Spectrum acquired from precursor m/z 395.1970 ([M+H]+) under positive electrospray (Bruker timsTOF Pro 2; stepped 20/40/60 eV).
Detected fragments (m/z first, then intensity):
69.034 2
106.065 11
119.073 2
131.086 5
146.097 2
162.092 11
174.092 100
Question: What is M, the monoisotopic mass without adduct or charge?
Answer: 394.1893
Question: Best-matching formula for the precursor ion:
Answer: C23H27N2O4+
Question: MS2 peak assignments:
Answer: 174.092 C11H12NO+, 162.092 C10H12NO+, 131.086 C10H11+, 106.065 C7H8N+
Question: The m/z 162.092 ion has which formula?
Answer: C10H12NO+
Question: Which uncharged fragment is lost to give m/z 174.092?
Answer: C12H15NO3
Question: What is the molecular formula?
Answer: C23H26N2O4
Question: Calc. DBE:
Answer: 12
Question: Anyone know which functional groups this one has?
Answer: amide, lactam, benzene ring
Question: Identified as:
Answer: 2-[(2,2-dimethyl-2,3-dihydro-1-benzofuran-7-yl)oxy]-N-{[4-(2-oxopyrrolidin-1-yl)phenyl]methyl}acetamide
Question: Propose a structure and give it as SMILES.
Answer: O(CC(=O)NCc1ccc(N2CCCC2=O)cc1)c1cccc2c1OC(C)(C)C2
